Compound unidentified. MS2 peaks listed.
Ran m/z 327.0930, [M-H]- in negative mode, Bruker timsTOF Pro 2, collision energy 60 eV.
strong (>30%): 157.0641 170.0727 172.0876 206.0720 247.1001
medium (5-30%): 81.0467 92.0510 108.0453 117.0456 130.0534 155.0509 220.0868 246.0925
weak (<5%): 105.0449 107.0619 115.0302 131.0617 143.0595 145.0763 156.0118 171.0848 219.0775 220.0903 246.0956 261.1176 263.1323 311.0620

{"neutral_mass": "328.0994", "precursor_ion": "C16H15N4O2S-", "fragments": "172.0876 C10H10N3-; 170.0727 C10H8N3-; 92.0510 C6H6N-; 81.0467 C4H5N2-", "formula": "C16H16N4O2S", "rdbe": "11", "groups": "aniline nitrogen; sulfonamide; benzene ring; pyridine; imidazole", "smiles": "Cc1ccc(S(=O)(=O)Nc2cccc(-c3nccn3C)c2)cn1"}
